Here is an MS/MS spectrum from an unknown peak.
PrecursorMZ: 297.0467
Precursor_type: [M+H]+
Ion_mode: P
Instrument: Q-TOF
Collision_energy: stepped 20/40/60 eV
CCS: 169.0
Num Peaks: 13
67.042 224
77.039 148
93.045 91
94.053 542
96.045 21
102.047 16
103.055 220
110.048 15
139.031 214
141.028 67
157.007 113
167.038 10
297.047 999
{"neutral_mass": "296.0386", "fragments": "157.007 C5H5N2O2S+, 139.031 C8H8Cl+, 103.055 C8H7+, 94.053 C5H6N2+, 93.045 C5H5N2+, 77.039 C6H5+", "formula": "C13H13ClN2O2S", "groups": "aniline nitrogen, sulfonamide, benzene ring, pyridine, aryl chloride", "smiles": "Cc1cc(S(=O)(=O)Nc2ccncc2)c(C)cc1Cl"}
